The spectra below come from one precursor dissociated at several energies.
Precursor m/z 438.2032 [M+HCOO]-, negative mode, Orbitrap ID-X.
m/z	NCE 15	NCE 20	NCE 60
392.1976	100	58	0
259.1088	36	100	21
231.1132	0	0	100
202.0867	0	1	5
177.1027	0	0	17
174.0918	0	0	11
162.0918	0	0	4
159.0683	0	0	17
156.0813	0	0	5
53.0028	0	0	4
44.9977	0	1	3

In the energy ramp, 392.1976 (C23H26N3O3-) starts as the base peak and 231.1132 (C13H15N2O2-) ends as it.
Question: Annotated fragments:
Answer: 392.1976 C23H26N3O3-, 259.1088 C14H15N2O3-, 231.1132 C13H15N2O2-, 177.1027 C10H13N2O-, 174.0918 C11H12NO-, 159.0683 C10H9NO-
Question: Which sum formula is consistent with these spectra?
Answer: C23H27N3O3
Question: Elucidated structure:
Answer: CCc1ccccc1N1CC(C(=O)Nc2ccc(CC(=O)N(C)C)cc2)CC1=O
